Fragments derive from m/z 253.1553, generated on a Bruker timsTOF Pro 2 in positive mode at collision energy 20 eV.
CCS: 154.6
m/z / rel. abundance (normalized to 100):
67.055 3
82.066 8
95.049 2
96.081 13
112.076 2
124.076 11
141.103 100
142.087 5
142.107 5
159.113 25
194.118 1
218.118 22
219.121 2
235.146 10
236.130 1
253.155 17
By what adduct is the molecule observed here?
[M+H]+
What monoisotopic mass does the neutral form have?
252.1474
Any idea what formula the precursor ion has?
C13H21N2O3+
Which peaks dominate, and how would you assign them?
218.118 C13H16NO2+, 159.113 C7H15N2O2+, 141.103 C7H13N2O+
What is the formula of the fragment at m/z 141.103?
C7H13N2O+
Which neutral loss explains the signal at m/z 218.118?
H5NO
Which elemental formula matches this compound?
C13H20N2O3
Record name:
2-[1-(cyclopent-3-ene-1-carbonyl)-3-hydroxypiperidin-3-yl]acetamide
Predicted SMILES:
NC(=O)CC1(O)CCCN(C(=O)C2CC=CC2)C1
